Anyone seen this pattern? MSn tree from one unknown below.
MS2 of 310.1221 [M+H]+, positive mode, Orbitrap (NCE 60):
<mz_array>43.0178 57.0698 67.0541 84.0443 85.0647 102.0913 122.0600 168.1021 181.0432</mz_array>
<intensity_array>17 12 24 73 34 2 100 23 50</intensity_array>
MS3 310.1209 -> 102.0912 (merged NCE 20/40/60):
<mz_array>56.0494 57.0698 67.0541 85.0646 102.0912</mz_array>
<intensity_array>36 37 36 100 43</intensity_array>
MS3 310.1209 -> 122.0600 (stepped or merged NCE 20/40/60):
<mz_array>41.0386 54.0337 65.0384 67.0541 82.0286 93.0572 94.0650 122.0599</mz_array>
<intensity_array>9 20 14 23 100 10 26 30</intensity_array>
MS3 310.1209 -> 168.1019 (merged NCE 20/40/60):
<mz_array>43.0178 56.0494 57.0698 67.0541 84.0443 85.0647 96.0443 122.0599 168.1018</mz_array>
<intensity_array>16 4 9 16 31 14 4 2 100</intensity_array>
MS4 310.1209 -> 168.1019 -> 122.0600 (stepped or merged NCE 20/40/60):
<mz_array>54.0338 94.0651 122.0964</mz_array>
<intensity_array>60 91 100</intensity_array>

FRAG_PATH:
C14H20N3O3S+ -(C9H8N2O2S)-> C5H12NO+
C14H20N3O3S+ -(C7H12N2O2S)-> C7H8NO+
C14H20N3O3S+ -(C5H6N2OS)-> C9H14NO2+ -(C2H6O)-> C7H8NO+
1. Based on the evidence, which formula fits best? C14H19N3O3S
2. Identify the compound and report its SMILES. N(CC1CCCO1)C(=O)CC1CSc2ncc(C)c(=O)n21
